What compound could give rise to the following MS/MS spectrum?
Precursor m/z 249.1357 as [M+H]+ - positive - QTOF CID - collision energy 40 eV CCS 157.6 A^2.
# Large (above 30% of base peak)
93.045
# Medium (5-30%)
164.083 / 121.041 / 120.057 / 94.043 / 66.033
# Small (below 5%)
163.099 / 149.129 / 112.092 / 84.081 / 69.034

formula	C12H16N4O2
smiles	CCC1C(=O)NCCN1C(=O)c1cccc(N)n1
name	4-(6-aminopyridine-2-carbonyl)-3-ethylpiperazin-2-one
